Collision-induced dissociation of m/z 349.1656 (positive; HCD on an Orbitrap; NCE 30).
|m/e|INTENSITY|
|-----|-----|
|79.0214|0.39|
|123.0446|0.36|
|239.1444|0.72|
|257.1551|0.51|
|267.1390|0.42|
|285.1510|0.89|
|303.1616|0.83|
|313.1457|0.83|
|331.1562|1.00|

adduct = [M+H]+
formula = C19H24O6
smiles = C12C(O)C3OC(=O)C(C3C)C1(C)C(=O)CC1C(C)=CC(=O)C(O)C12C
name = Eurycomalactone
reported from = Eurycoma longifolia
